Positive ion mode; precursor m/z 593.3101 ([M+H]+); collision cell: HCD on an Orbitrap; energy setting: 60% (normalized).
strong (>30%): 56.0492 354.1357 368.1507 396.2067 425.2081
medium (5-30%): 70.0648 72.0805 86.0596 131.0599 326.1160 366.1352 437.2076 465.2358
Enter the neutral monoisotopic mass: 592.3023. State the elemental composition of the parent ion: C32H37N10O2+. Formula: C32H36N10O2. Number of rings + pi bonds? 20. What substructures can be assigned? amide, tertiary amine, aniline nitrogen, benzene ring, piperazine, imidazole. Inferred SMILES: CN1CCN(c2ccc3nc(-c4ccc5nc(-c6cccc(OCCCC(=O)NCCCN=[N+]=[N-])c6)[nH]c5c4)[nH]c3c2)CC1. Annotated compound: Targapremir-210.
